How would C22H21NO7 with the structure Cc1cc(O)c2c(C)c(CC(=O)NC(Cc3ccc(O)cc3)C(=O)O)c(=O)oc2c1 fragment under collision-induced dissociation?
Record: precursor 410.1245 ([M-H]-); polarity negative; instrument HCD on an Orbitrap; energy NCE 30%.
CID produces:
149.0596 100 C9H9O2-
366.1321 58 C21H20NO5-
229.0487 56 C13H9O4-
123.0441 49
216.0648 29 C12H10NO3-
180.0652 18 C9H10NO3-
410.1219 15 C22H20NO7-
203.0697 14 C12H11O3-
